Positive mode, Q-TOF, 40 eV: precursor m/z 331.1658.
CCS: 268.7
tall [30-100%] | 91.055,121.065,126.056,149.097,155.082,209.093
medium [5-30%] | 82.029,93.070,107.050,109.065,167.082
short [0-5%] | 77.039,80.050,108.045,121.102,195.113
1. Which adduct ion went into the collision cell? [M+H]+
2. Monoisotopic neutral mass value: 330.1580
3. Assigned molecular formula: C18H22N2O4
4. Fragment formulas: 209.093 C10H13N2O3+, 149.097 C10H13O+, 121.065 C8H9O+
5. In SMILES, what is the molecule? c1cc(C)cc(OC(CC)C(=O)N2CC(c3cc(CO)on3)C2)c1
